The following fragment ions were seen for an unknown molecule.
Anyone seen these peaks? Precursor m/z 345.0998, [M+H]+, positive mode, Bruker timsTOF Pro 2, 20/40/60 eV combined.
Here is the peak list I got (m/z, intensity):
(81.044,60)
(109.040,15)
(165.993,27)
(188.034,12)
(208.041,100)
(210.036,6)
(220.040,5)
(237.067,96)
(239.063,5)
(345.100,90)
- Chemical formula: C14H15F3N4OS
- Candidate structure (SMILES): c1sc(C2CCCN(C(=O)Cc3ccn[nH]3)C2)nc1C(F)(F)F
